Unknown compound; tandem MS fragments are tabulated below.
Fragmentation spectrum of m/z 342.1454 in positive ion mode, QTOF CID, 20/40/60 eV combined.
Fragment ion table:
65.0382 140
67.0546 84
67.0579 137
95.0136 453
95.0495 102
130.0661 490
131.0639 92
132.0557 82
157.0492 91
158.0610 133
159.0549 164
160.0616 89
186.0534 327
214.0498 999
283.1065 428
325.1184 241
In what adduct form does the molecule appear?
[M+H]+
Write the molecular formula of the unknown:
C18H19N3O4
Enter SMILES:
NC(=O)CC(NC(=O)c1cccc(NC(=O)c2ccco2)c1)C1CC1
